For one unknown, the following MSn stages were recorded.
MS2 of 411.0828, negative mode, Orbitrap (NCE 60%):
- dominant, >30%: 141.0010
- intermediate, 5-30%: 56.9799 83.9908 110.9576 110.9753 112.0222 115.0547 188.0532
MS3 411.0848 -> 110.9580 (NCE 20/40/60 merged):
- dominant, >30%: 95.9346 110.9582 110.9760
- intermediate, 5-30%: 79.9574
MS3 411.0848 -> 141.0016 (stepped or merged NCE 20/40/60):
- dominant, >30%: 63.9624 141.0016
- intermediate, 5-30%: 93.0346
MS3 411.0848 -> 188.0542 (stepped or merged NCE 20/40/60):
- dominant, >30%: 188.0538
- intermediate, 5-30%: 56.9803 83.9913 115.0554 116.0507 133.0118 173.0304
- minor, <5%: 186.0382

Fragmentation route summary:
C21H19N2O3S2- -(C15H14N2OS)-> C6H5O2S-
C21H19N2O3S2- -(C10H9NO3S)-> C11H10NS-
What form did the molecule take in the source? [M-H]-
Formula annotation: C21H20N2O3S2
Suggested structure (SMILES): CN(c1ccsc1C(=O)Nc1ccc2c(c1)CCC2)S(=O)(=O)c1ccccc1
